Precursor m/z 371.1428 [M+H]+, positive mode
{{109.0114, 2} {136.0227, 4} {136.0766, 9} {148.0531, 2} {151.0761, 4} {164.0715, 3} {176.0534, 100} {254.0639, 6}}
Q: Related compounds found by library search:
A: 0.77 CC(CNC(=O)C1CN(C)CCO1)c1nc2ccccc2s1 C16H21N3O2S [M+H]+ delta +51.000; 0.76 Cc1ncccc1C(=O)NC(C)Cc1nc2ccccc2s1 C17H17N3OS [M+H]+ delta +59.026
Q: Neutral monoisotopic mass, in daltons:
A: 370.1351
Q: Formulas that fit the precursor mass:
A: C20H22N2O3S (+1.1 ppm), C22H20F2O3 (-6.8 ppm), C10H17F3N8O4 (+8.2 ppm); 103 CHNOPSFCl formulas within 10 ppm
Q: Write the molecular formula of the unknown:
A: C20H22N2O3S
Q: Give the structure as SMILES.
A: COc1cccc(C(OC)C(=O)NC(C)(C)c2nc3ccccc3s2)c1
Q: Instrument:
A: Bruker timsTOF Pro 2
Q: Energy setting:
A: 40 eV
Q: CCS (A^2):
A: 189.2
